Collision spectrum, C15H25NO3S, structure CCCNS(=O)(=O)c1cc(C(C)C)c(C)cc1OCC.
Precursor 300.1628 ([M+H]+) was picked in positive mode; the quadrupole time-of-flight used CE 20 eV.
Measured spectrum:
strong (>30%): 197.0638
medium (5-30%): 199.0610 241.0898
weak (<5%): 135.0809 149.0966 153.0379 181.0326 223.0791 300.1636
CCS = 172.4
